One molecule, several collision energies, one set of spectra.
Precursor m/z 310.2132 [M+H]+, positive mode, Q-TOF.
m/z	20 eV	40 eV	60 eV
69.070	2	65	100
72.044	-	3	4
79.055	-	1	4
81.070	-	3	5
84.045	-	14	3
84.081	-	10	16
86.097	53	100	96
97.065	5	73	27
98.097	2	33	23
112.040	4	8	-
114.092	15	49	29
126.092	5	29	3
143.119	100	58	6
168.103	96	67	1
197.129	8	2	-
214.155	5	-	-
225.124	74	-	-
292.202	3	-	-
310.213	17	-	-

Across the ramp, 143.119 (C7H15N2O+) is the base peak at the low end and 69.070 (C5H9+) at the high end.
FRAGMENTS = 225.124 C11H17N2O3+, 168.103 C9H14NO2+, 143.119 C7H15N2O+, 126.092 C7H12NO+, 114.092 C6H12NO+, 98.097 C6H12N+, 97.065 C6H9O+, 86.097 C5H12N+
FORMULA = C16H27N3O3
SMILES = O=C(CCNC(=O)C1CCCC1)NCC(=O)N1CCCCC1
